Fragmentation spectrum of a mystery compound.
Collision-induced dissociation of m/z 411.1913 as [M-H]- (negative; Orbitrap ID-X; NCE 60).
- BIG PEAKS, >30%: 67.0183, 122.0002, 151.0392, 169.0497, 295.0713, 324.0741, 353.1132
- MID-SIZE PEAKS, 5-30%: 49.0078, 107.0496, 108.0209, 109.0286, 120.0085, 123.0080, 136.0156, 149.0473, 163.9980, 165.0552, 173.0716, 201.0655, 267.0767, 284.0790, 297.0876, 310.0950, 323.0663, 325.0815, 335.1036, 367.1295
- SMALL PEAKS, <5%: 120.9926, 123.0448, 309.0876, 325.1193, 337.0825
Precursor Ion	C23H27N2O5-
Fragments	353.1132 C19H17N2O5-, 201.0655 C11H9N2O2-, 67.0183 C4H3O-
Formula	C23H28N2O5
Rdbe	11
Groups	amide; lactam; benzene ring
Smiles	CCOc1cc(C(=O)Nc2cccc(N3CCCC3=O)c2)cc(OCC)c1OCC
Name	3,4,5-triethoxy-N-[3-(2-oxopyrrolidin-1-yl)phenyl]benzamide
